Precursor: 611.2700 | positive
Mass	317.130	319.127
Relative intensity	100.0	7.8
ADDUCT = [2M+Na]+
NEUTRAL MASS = 294.1402
FORMULA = C15H22N2O2S
INSTRUMENT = Bruker timsTOF Pro 2
COLLISION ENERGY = 20 eV
CCS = 254.8
